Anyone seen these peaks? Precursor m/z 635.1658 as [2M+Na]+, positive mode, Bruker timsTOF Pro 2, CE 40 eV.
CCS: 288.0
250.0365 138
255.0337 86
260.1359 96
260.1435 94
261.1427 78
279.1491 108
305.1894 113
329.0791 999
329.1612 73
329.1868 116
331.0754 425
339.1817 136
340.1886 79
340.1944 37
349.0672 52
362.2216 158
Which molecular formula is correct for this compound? C14H15ClN4O2. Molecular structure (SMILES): Cc1noc(CNc2ccc(C(=O)NC3CC3)c(Cl)c2)n1.
